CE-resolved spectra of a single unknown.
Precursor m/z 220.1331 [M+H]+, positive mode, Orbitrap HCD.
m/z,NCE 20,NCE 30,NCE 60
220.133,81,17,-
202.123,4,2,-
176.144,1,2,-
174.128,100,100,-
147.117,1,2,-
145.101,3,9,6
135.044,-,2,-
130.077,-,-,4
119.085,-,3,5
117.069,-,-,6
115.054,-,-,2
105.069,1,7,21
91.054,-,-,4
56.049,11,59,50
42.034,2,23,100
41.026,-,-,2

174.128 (C12H16N+) rules the low-energy spectrum, and 42.034 (C2H4N+) rules the high-energy one.
Major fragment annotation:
174.128 C12H16N+; 105.069 C8H9+; 56.049 C3H6N+; 42.034 C2H4N+
Neutral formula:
C13H17NO2
Identify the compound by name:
4-(3-methylphenyl)piperidine-4-carboxylic acid
Identify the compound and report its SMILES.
Cc1cccc(C2(C(=O)O)CCNCC2)c1
